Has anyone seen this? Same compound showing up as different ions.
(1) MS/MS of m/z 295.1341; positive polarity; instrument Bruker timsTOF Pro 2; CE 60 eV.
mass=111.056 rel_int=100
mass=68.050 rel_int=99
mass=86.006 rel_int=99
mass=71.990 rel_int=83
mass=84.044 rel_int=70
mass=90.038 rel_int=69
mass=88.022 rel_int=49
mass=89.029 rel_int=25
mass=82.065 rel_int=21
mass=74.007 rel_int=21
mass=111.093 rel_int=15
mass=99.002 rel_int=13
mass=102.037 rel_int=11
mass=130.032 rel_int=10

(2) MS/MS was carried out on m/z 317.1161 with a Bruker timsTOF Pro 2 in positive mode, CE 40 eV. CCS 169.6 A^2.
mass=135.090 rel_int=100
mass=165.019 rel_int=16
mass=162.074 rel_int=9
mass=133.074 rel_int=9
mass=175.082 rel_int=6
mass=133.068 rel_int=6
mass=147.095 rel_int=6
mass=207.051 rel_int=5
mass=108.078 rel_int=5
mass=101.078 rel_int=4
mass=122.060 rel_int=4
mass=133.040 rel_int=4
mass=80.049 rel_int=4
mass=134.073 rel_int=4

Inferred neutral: 294.1268 from 295.1341 as [M+H]+; 294.1269 from 317.1161 as [M+Na]+
formula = C12H18N6OS
fragments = from the [M+Na]+ precursor, 135.090 C6H12N2Na+; 133.074 C6H10N2Na+; 122.060 C7H8NO+; 108.078 C5H11NNa+; 80.049 C5H6N+
smiles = N#CC(C)CN(CC)C(=O)CSc1nnnn1C1CC1
